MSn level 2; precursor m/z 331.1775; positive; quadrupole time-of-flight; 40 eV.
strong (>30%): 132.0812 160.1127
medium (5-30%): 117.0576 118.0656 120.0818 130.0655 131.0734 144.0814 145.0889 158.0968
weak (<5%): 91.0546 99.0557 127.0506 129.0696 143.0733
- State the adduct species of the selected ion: [M+H]+
- neutral_monoisotopic_mass: 330.1692
- What's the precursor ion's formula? C17H23N4O3+
- Major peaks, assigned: 160.1127 C11H14N+; 145.0889 C10H11N+; 144.0814 C10H10N+; 132.0812 C9H10N+; 118.0656 C8H8N+
- State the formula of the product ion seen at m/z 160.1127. C11H14N+
- Proposed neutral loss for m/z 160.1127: C6H9N3O3
- Any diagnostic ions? 91.0546 = benzyl/tropylium
- Formula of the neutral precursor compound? C17H22N4O3
- Rings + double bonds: 9
- What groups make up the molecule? amide; imide; aniline nitrogen; urea; benzene ring
- Deduced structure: CN1CC(=O)N(CC(=O)NCC2CCN(C)c3ccccc32)C1=O
